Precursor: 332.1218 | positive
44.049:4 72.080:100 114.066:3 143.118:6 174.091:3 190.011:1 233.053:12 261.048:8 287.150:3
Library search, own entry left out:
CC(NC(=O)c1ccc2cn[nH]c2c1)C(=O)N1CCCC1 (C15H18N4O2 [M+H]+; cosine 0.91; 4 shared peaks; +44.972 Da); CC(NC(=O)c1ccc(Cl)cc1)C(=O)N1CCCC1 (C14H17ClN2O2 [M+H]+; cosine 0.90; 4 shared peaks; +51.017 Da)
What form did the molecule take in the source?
[M+H]+
Neutral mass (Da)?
331.1144
Determine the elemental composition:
C14H16F3N3O3
Which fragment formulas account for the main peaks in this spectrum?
261.048 C10H8F3N2O3+, 233.053 C9H8F3N2O2+, 72.080 C4H10N+
What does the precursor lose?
C4H9N (pyrrolidine) to 261.048
Proposed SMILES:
c1(C(F)(F)F)cc(C(=O)NC(C)C(=O)N2CCCC2)c[nH]c1=O
Instrument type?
Orbitrap ID-X
Collision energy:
20% (normalized)
